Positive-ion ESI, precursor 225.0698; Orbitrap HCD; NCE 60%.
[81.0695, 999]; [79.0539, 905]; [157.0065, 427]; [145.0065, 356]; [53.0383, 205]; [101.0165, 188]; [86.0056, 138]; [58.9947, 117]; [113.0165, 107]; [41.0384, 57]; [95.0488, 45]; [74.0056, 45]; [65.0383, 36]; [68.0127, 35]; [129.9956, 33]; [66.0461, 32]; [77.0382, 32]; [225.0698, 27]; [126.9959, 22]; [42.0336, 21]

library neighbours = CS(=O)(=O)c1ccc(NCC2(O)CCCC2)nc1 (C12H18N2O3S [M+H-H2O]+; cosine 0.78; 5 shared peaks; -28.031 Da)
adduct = [M+H]+
neutral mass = 224.0619
formula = C10H12N2O2S
precursor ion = C10H13N2O2S+
fragments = 157.0065 C5H5N2O2S+; 145.0065 C4H5N2O2S+; 113.0165 C4H5N2S+; 101.0165 C3H5N2S+; 86.0056 C3H4NS+; 81.0695 C6H9+; 79.0539 C6H7+; 53.0383 C4H5+
smiles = c1(C(=O)O)cnc(N2CC3CCC2C3)s1
